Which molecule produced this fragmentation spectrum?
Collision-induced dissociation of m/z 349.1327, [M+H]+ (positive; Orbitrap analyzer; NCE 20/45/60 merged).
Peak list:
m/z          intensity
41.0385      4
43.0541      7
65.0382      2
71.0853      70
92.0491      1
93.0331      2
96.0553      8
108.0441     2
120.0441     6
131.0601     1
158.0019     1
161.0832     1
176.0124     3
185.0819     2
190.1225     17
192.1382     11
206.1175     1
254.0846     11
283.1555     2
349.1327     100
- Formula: C16H20N4O3S
- Resolved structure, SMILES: CCC(C)(C)C(=O)Nc1ccc(S(=O)(=O)Nc2ncccn2)cc1
